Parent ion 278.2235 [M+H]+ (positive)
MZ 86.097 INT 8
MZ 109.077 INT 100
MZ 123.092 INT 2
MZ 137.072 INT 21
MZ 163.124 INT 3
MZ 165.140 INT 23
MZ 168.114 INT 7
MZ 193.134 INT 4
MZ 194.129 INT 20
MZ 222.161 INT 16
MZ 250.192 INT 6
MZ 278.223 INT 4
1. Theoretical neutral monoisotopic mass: 277.2154
2. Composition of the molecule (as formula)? C16H27N3O
3. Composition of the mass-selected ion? C16H28N3O+
4. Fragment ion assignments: 222.161 C12H20N3O+, 194.129 C10H16N3O+, 165.140 C10H17N2+, 137.072 C7H9N2O+, 109.077 C6H9N2+
5. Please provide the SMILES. Cc1nn(CC(C)C)c(C)c1CC(=O)N(C)C1CCC1
6. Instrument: Bruker timsTOF Pro 2
7. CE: 40 eV
8. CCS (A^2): 173.8
